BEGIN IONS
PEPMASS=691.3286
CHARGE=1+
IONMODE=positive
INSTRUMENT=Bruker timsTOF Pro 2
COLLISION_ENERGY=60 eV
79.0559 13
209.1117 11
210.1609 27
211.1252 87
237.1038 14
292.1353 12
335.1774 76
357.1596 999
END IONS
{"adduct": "[2M+Na]+", "formula": "C18H23FN2O3", "smiles": "COc1cc(F)ccc1N1CCN(C(=O)C2CC3CCC2O3)CC1"}
